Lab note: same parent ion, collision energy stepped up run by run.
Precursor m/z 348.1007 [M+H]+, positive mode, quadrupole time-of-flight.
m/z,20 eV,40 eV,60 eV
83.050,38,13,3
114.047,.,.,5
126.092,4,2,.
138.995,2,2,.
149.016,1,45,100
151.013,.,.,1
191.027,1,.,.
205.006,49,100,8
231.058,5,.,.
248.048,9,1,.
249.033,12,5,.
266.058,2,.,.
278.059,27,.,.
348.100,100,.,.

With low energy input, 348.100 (C18H19ClNO4+) is the prominent product ion; with high energy input, 149.016 (C9H6Cl+) is.
Fragments: 278.059 C14H13ClNO3+, 249.033 C13H10ClO3+, 205.006 C11H6ClO2+, 149.016 C9H6Cl+, 83.050 C5H7O+
Formula: C18H18ClNO4
Smiles: c1(C(=O)N2CCOC3(CCOC3)C2)ccc(-c2ccccc2Cl)o1
